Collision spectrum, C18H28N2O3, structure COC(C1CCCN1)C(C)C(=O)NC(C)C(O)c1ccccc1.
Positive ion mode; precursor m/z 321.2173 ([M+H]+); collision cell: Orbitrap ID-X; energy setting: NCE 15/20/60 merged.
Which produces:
big peaks [above 30% of base peak]: 152.1068 [C9H14NO+] 134.0962 [C9H12N+] 117.0695 [C9H9+]
mid-size peaks [5-30%]: 170.1176 [C9H16NO2+] 138.0910 [C8H12NO+] 95.0851 [C7H11+] 110.0960 [C7H12N+] 115.0538 [C9H7+] 67.0539 [C5H7+]
small peaks [below 5%]: 56.0492 [C3H6N+] 321.2170 [C18H29N2O3+] 69.0331 [C4H5O+] 91.0539 [C7H7+] 93.0695 [C7H9+]
